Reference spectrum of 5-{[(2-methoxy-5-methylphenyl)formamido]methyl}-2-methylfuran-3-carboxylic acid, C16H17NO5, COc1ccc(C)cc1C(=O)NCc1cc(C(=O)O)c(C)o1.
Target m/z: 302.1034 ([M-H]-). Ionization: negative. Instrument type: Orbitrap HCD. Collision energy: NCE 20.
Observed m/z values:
150.0557 2 C8H8NO2-
164.0714 5 C9H10NO2-
198.0924 4 C13H12NO-
211.0638 17 C13H9NO2-
226.0875 100 C14H12NO2-
258.1139 5 C15H16NO3-
302.1042 20 C16H16NO5-
